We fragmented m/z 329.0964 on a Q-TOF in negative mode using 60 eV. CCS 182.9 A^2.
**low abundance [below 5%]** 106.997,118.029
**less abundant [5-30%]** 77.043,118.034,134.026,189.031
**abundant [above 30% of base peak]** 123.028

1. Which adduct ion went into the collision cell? [M-H]-
2. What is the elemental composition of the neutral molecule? C17H18N2O3S
3. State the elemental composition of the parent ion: C17H17N2O3S-
4. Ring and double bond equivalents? 10
5. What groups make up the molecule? amide, methoxy, benzene ring, thiophene
6. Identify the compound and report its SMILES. CNC(=O)c1ccc(OC)c(NC(=O)c2sccc2C2CC2)c1
